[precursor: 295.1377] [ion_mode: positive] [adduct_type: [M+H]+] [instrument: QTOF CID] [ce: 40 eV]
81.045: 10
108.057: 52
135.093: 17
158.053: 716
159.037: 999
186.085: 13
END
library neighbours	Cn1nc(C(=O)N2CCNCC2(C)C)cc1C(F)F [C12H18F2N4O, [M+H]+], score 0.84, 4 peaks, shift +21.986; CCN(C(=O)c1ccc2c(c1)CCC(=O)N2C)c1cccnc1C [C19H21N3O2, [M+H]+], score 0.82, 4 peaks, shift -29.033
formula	C14H16F2N4O
fragments	159.037 C6H5F2N2O+, 158.053 C6H6F2N3+
smiles	CCN(C(=O)c1cc(C(F)F)n(C)n1)c1ncccc1C
name	5-(difluoromethyl)-N-ethyl-1-methyl-N-(3-methylpyridin-2-yl)-1H-pyrazole-3-carboxamide
